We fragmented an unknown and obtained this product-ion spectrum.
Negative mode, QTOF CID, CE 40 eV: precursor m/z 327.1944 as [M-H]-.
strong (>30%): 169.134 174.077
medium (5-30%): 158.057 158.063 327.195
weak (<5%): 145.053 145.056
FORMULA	C17H24N6O
RDBE	9
SMILES	CC(C(=O)NCc1nc(-c2cccnc2)n[nH]1)N1CCCCCC1
